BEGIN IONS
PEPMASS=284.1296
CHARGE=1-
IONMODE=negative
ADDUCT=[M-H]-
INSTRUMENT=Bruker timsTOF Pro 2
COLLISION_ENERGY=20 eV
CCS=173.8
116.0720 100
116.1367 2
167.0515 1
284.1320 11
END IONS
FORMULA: C17H19NO3
SMILES: CC(C)C(NC(=O)Cc1cccc2ccccc12)C(=O)O
